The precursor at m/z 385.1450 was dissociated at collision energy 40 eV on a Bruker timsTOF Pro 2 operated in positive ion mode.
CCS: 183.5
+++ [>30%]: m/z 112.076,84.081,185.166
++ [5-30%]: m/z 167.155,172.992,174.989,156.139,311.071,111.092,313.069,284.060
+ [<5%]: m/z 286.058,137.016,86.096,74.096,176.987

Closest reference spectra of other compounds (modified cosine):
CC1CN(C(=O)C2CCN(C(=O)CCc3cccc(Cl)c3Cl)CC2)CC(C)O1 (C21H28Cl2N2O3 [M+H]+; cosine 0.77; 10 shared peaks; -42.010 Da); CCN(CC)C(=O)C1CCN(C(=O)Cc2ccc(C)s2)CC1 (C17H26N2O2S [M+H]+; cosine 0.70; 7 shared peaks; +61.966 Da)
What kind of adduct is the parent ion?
[M+H]+
Deduce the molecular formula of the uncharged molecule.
C19H26Cl2N2O2
Q: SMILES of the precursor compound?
CC(C)CNC(=O)C1CCCN(C(=O)CCc2cccc(Cl)c2Cl)C1
Which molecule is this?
1-[3-(2,3-dichlorophenyl)propanoyl]-N-(2-methylpropyl)piperidine-3-carboxamide
